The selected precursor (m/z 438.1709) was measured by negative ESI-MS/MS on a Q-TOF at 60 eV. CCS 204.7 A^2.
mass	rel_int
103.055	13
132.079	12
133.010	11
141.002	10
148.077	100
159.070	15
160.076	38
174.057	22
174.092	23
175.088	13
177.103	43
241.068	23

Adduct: [M+HCOO]-
Formula: C19H27N3O4S
Smiles: O=C(NCCC(=O)N1CCS(=O)(=O)c2ccccc2C1)NC1CCCCC1
